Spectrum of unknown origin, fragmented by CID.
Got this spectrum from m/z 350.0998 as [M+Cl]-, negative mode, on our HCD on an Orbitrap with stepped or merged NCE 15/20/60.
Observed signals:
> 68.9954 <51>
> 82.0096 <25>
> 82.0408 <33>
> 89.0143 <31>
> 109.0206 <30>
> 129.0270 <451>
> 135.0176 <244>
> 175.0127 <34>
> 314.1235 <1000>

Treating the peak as [M+Cl]- leaves a neutral of 350.0998 - 34.9694 = 315.1304 Da.
My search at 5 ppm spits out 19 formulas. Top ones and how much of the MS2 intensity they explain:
C13H16F3N5O -0.9 ppm, 100%
C11H21N7S2 +1.3 ppm, 93%
C8H22FN7OS2 -2.3 ppm, 91%
C16H15F2N5 +2.7 ppm, 84%
C10H26ClN5S2 -4.5 ppm, 91%
Checked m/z 68.9954 again - fits CF3- under C13H16F3N5O, nothing fits under C11H21N7S2.
Final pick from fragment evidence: C13H16F3N5O, at -0.9 ppm, RDBE 7.
Assign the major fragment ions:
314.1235 C13H15F3N5O-, loss of hydrogen chloride (ClH)
175.0127 C6H2F3N2O-, loss of C7H14ClN3
135.0176 C4H2F3N2-, loss of C9H14ClN3O
129.0270 C5H3F2N2-, loss of C8H13ClFN3O
89.0143 C5HN2-, loss of C8H15ClF3N3O
82.0408 C3H4N3-, loss of C10H12ClF3N2O
68.9954 CF3-, loss of C12H16ClN5O
The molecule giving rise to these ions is CCCCn1nccc1NC(=O)Cn1ccc(C(F)(F)F)n1 (C13H16F3N5O).
